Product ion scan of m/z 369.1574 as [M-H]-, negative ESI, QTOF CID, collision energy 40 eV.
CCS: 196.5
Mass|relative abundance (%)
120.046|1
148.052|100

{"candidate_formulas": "C19H22N4O4 (+1.5 ppm), C17H27FN4S2 (-3.9 ppm), C13H27ClN4O6 (+7.5 ppm), C14H20F2N8O2 (-8.2 ppm); 77 CHNOPSFCl formulas within 10 ppm", "formula": "C19H22N4O4", "precursor_ion": "C19H21N4O4-", "smiles": "CCOC(=O)N1CCc2nn(CC(=O)NCc3ccccc3)c(=O)cc2C1"}
